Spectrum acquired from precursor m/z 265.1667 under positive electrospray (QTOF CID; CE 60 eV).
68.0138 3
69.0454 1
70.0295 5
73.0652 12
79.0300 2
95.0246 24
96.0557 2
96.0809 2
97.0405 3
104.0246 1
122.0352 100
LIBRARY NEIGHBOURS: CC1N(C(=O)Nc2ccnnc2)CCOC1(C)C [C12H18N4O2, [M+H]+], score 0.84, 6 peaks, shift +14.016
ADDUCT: [M+H]+
NEUTRAL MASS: 264.1586
FORMULA: C13H20N4O2
FRAGMENTS: 122.0352 C5H4N3O+; 73.0652 C4H9O+; 70.0295 C3H4NO+
SMILES: CC1(C)CN(C(=O)Nc2ccncn2)CC(C)(C)O1
